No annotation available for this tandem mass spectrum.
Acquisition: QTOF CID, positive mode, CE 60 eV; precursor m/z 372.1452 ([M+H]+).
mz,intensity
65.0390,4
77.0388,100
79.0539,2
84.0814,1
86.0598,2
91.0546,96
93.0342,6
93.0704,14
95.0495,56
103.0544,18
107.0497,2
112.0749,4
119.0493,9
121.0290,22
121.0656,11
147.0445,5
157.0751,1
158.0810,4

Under [M+H]+, neutral M equals 372.1452 - 1.0073 = 371.1379 Da.
Formula: C20H21NO6, +2.8 ppm, RDBE 11 (one of 80 candidates at 10 ppm).
Explained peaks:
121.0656 C8H9O+, loss of C12H13NO5
121.0290 C7H5O2+, loss of C13H17NO4
103.0544 C8H7+, loss of C12H15NO6
95.0495 C6H7O+, loss of C14H15NO5
93.0704 C7H9+, loss of C13H13NO6
91.0546 C7H7+, loss of C13H15NO6
77.0388 C6H5+, loss of C14H17NO6; phenyl
Taken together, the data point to O=C(O)C1CN(C(=O)c2ccccc2OCCOc2ccccc2)CCO1 (C20H21NO6).
